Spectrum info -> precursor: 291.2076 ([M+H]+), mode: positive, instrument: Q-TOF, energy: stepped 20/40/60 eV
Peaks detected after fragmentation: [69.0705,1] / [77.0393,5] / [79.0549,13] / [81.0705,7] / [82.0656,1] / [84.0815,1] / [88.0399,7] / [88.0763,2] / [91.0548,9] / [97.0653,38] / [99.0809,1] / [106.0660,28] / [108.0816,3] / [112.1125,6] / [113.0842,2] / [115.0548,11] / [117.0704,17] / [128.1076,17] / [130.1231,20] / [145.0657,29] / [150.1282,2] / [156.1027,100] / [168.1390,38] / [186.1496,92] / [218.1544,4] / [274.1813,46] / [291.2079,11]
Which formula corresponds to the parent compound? C17H26N2O2. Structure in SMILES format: CC(C(=O)N(C)CC1CCCCO1)C(N)c1ccccc1.
